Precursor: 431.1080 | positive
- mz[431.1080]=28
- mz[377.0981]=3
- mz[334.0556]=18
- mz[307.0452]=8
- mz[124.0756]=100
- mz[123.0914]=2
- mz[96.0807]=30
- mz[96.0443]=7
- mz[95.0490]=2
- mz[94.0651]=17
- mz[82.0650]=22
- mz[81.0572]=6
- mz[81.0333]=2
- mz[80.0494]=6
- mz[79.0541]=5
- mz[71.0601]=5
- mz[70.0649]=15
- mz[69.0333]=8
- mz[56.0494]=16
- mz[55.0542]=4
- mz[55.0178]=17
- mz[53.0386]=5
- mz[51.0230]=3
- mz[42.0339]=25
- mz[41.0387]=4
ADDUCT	[M+H]+
NEUTRAL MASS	430.1008
FORMULA	C21H17ClF2N4O2
FRAGMENTS	334.0556 C16H11ClF2N3O+; 124.0756 C7H10NO+; 96.0807 C6H10N+; 94.0651 C6H8N+; 82.0650 C5H8N+; 56.0494 C3H6N+; 55.0178 C3H3O+; 42.0339 C2H4N+
SMILES	C=CC(=O)N1CCN(c2ncnc3c(F)c(-c4c(O)cccc4F)c(Cl)cc23)CC1
INSTRUMENT	Orbitrap ID-X, MSn scans merged into one pseudo-MS2
COLLISION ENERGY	stepped or merged NCE 20/40/45/60
